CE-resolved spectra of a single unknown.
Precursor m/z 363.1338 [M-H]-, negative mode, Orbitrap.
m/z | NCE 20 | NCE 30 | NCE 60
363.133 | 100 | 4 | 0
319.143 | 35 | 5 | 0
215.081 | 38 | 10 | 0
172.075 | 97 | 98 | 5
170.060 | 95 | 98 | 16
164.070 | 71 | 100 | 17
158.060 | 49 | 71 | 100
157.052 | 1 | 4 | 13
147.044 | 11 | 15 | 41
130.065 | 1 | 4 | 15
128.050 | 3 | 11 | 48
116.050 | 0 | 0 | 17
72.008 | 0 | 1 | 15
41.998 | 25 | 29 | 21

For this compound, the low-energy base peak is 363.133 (C21H19N2O4-) and the high-energy base peak is 158.060 (C10H8NO-).
Write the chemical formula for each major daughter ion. 319.143 C20H19N2O2-; 215.081 C12H11N2O2-; 172.075 C11H10NO-; 170.060 C11H8NO-; 164.070 C9H10NO2-; 158.060 C10H8NO-; 147.044 C9H7O2-; 130.065 C9H8N-. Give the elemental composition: C21H20N2O4. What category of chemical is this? Organic acids and derivatives > Carboxylic acids and derivatives > Amino acids, peptides, and analogues. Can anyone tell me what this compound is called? EiM08-11072. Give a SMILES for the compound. CC(=O)c1cn(CC(=O)NC(Cc2ccccc2)C(=O)O)c2ccccc12.
